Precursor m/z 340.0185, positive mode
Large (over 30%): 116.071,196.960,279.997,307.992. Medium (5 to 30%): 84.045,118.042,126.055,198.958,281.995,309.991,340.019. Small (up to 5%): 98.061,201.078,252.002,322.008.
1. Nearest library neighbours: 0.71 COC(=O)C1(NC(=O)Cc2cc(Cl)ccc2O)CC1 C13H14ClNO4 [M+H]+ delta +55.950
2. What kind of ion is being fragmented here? [M+H]+
3. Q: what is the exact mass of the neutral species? 339.0106
4. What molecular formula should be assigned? C14H14BrNO4
5. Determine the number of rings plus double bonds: 8
6. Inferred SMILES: c1cc2c(cc1Br)C(C(=O)NC1(C(=O)OC)CC1)CO2
7. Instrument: Bruker timsTOF Pro 2
8. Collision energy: 20 eV
9. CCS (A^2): 165.5
